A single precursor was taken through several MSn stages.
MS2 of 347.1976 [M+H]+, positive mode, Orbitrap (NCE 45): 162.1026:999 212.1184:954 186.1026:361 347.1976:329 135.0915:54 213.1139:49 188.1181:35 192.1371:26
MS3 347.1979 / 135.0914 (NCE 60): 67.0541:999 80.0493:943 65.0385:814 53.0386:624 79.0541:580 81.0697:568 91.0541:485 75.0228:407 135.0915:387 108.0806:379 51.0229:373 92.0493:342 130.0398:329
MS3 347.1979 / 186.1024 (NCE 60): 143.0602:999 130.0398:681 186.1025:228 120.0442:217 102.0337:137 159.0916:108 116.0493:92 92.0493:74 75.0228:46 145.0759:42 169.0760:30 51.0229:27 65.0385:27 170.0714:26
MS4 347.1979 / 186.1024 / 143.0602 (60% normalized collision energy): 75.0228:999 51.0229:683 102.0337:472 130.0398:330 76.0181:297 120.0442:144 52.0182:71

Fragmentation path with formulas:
C20H23N6+, minus C9H11N3 gives C11H12N3+, minus C2H5N gives C9H7N2+
- Empirical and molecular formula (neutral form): C20H22N6
- Structure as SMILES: Cc1nc2ccccc2nc1N1CCN(c2ncnc3c2CCC3)CC1
